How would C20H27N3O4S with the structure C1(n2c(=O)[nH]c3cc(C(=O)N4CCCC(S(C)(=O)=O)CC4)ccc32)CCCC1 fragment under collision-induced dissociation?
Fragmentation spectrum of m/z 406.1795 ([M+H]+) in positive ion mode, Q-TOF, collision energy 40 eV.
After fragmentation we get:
# Abundant, > 30 %
161.0358 [C8H5N2O2+]	229.0976 [C13H13N2O2+]
# Less abundant, 5–30 %
133.0403 [C7H5N2O+]
CCS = 200.7
